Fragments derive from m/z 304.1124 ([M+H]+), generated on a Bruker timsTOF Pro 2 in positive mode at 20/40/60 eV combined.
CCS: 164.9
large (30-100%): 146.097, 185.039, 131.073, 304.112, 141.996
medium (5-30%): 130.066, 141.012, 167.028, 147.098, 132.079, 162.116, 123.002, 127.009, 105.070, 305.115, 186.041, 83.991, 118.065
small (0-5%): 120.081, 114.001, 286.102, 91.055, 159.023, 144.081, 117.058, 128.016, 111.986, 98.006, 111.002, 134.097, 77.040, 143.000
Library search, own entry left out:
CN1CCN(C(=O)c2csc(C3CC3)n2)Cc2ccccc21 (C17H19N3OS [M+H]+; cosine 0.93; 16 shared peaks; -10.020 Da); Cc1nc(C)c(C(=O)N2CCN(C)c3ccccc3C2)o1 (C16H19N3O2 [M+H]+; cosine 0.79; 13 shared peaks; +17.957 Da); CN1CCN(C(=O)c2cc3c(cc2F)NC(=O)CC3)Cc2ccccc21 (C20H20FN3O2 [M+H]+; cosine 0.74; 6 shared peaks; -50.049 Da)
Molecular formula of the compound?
C15H17N3O2S
Structure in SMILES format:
CN1CCN(C(=O)c2csc(CO)n2)Cc2ccccc21
